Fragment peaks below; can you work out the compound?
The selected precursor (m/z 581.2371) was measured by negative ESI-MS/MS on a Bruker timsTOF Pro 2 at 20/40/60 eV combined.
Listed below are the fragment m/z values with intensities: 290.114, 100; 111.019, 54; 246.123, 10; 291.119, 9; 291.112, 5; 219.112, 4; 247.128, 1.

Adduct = [2M-H]-
Formula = C14H17N3O4
Smiles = CC(C)c1ccoc1C(=O)NCCn1cnc(C(=O)O)c1
